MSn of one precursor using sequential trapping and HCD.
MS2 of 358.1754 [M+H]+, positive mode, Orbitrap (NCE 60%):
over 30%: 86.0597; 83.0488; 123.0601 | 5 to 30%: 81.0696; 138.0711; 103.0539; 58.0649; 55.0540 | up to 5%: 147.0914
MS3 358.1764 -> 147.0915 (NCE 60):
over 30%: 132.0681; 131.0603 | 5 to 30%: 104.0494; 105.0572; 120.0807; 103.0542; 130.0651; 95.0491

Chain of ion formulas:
C19H24N3O4+ -(C10H13NO4)-> C9H11N2+
Candidate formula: C19H23N3O4. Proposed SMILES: O=C(CCC1CCOC1)N1CCOCC1c1noc(-c2ccccc2)n1.
